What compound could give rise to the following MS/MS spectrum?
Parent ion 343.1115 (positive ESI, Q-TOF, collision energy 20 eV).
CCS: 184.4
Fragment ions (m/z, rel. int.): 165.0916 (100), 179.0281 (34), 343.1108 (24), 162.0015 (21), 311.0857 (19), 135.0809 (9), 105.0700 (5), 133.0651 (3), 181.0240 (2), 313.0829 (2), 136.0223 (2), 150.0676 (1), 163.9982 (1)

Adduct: [M+H]+
Formula: C18H18N2O3S
Smiles: COCC(NC(=O)c1ccc2ncsc2c1)c1cccc(OC)c1
